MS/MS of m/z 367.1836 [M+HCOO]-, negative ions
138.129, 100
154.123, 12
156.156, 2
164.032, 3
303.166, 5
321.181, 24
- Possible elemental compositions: C15H25F3N2O2 (-4.4 ppm), C17H32Cl2O (+7.4 ppm), C16H26N4OS (+8.3 ppm), C15H28ClFN2O2 (+9.5 ppm); 23 CHNOPSFCl formulas within 10 ppm
- Based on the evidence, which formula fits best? C15H25F3N2O2
- Parent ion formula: C16H26F3N2O4-
- From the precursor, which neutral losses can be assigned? CH2O2 (formic acid from the adduct) to 321.181
- Substructures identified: alcohol; urea; piperidine; trifluoromethyl
- SMILES: CC(C)(C)C1CCN(C(=O)NCC2(C(F)(F)F)CC2)CC1O
- Proper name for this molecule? 4-tert-butyl-3-hydroxy-N-{[1-(trifluoromethyl)cyclopropyl]methyl}piperidine-1-carboxamide
- Instrument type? Bruker timsTOF Pro 2
- CE: 40 eV
- Collision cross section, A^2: 181.6
